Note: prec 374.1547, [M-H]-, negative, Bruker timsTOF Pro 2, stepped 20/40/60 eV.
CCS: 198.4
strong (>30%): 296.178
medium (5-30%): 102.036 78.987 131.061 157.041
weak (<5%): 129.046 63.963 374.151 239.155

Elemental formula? C19H25N3O3S
Structure, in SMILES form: CC(NC(=O)CN(c1cccc(C#N)c1)S(C)(=O)=O)C1CC2CCC1C2
